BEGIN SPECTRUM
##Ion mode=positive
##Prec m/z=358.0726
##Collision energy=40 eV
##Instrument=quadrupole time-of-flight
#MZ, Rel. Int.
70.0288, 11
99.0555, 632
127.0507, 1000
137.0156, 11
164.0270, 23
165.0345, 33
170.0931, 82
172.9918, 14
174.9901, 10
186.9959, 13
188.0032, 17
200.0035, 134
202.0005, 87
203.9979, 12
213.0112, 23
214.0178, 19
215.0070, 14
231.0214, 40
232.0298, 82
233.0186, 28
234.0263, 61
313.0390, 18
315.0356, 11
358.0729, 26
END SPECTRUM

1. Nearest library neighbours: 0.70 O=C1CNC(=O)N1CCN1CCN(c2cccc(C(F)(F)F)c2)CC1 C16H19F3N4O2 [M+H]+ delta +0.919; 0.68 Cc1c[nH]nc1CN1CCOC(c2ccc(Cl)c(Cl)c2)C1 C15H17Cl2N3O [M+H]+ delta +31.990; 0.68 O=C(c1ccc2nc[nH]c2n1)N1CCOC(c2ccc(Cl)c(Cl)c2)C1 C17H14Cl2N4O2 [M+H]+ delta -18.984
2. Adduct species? [M+H]+
3. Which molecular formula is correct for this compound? C15H17Cl2N3O3
4. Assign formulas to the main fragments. 232.0298 C10H12Cl2NO+; 200.0035 C9H8Cl2N+; 170.0931 C7H12N3O2+; 127.0507 C5H7N2O2+; 99.0555 C4H7N2O+
5. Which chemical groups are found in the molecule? imide, tertiary amine, urea, benzene ring, morpholine, aryl chloride
6. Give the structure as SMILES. O=C1CNC(=O)N1CCN1CCOC(c2ccc(Cl)c(Cl)c2)C1
